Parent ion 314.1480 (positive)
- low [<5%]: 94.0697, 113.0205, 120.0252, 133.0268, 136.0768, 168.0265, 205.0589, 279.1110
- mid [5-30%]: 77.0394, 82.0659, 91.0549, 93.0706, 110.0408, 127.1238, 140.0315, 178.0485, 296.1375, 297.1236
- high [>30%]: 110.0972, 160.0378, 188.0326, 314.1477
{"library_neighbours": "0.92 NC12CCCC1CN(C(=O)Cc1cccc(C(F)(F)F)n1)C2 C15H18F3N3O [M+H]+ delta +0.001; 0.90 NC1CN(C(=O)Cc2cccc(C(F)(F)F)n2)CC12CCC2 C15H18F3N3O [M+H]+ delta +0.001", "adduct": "[M+H]+", "formula": "C15H18F3N3O", "precursor_ion": "C15H19F3N3O+", "smiles": "NC1CC(NC(=O)Cc2cccc(C(F)(F)F)n2)C12CCC2", "name": "N-{3-aminospiro[3.3]heptan-1-yl}-2-[6-(trifluoromethyl)pyridin-2-yl]acetamide", "instrument": "Bruker timsTOF Pro 2", "collision_energy": "stepped 20/40/60 eV", "ccs": "170.2"}
